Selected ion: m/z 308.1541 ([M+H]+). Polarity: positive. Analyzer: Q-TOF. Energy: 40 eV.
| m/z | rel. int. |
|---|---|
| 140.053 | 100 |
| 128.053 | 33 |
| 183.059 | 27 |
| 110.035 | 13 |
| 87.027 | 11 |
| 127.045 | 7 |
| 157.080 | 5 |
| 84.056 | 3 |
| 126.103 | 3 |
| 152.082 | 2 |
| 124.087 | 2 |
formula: C14H21N5OS
smiles: Cc1nc(CCNC(=O)Nc2cnn(C(C)C)c2)sc1C
name: 1-[2-(4,5-dimethyl-1,3-thiazol-2-yl)ethyl]-3-[1-(propan-2-yl)-1H-pyrazol-4-yl]urea
